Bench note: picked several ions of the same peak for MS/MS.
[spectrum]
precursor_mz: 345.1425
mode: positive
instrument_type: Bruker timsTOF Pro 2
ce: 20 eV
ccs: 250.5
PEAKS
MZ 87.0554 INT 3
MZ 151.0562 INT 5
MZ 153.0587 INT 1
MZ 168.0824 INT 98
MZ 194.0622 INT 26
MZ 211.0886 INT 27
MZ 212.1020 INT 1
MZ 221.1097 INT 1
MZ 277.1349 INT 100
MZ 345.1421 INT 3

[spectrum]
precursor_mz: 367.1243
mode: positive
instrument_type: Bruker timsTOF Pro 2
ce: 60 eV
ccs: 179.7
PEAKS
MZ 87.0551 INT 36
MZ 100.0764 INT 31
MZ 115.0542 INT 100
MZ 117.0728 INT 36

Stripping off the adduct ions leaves 344.1352 from 345.1425 as [M+H]+, 344.1351 from 367.1243 as [M+Na]+.
Formula	C16H19F3N2O3
Fragments	from the [M+Na]+ precursor, 117.0728 C6H10FO+; 115.0542 C9H7+; 100.0764 C5H10NO+; 87.0551 C3H7N2O+
Smiles	FC(F)OC1CCC(NC(=O)N2CCOc3cc(F)ccc3C2)C1
